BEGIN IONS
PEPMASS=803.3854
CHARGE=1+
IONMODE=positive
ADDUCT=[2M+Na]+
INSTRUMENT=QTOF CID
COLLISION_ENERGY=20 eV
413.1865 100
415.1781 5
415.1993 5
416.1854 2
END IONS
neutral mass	390.1977
formula	C21H30N2O3S
precursor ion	C42H60N4NaO6S2+
